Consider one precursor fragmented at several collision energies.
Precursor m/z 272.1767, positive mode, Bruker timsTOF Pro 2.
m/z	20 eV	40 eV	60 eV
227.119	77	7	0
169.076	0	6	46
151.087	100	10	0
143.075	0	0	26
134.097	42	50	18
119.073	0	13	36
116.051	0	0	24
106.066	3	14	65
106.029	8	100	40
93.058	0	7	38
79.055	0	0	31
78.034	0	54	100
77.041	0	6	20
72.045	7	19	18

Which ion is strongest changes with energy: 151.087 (C8H11N2O+) at the low end, 78.034 (C5H4N+) at the high end.
Question: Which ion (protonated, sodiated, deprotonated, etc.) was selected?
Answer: [M+H]+
Question: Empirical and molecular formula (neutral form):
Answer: C16H21N3O
Question: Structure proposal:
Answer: CCN(Cc1ccc(C(=O)N(C)C)[nH]1)c1ccccc1
